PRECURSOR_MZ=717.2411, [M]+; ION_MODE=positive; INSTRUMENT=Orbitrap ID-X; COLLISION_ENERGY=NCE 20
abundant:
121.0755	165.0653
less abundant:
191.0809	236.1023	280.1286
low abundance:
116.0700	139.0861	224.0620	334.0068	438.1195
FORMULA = C35H35F2N8O5S+
FRAGMENTS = 165.0653 C8H9N2O2+; 121.0755 C7H9N2+
SMILES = CNCC(=O)OCc1cccnc1N(C)C(=O)OC(C)[n+]1cnn(CC(O)(c2cc(F)ccc2F)C(C)c2nc(-c3ccc(C#N)cc3)cs2)c1
NAME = Isavuconazonium
